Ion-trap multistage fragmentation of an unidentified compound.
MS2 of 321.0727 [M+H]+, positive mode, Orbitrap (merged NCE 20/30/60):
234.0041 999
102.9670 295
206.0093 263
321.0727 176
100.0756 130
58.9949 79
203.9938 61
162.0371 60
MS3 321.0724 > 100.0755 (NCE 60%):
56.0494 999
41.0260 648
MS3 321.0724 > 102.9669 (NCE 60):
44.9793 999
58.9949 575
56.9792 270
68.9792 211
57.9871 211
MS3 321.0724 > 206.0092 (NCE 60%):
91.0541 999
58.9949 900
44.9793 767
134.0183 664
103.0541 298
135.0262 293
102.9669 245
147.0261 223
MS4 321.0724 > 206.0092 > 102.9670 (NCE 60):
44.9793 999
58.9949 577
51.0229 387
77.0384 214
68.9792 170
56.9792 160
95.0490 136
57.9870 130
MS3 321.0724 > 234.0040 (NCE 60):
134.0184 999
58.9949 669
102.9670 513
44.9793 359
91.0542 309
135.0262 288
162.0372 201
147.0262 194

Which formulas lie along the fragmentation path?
C15H17N2O2S2+ -(C10H7NOS2)-> C5H10NO+
C15H17N2O2S2+ -(C5H9NO2)-> C10H8NS2+
C15H17N2O2S2+ -(C4H9NO)-> C11H8NOS2+
1. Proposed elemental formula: C15H16N2O2S2
2. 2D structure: O=C(CSc1nc(-c2ccccc2)cs1)N1CCOCC1
